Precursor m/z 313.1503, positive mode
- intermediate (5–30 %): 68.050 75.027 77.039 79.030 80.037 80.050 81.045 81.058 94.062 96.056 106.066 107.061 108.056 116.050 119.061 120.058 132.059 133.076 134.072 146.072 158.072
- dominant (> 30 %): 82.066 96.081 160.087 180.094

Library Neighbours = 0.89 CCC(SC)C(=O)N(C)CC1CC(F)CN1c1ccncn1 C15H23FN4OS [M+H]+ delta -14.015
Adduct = [M+H]+
Neutral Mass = 312.1420
Formula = C14H21FN4OS
Fragments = 180.094 C9H11FN3+, 160.087 C9H10N3+, 146.072 C8H8N3+, 133.076 C8H9N2+, 96.081 C6H10N+, 82.066 C5H8N+, 80.037 C4H4N2+, 75.027 C3H7S+
Groups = amide; thioether; pyrrolidine; pyrimidine
Smiles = CSCCC(=O)N(C)CC1CC(F)CN1c1ccncn1
Name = N-{[(2S,4S)-4-fluoro-1-(pyrimidin-4-yl)pyrrolidin-2-yl]methyl}-N-methyl-3-(methylsulfanyl)propanamide
Instrument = Bruker timsTOF Pro 2
Collision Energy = 60 eV
Ccs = 173.2
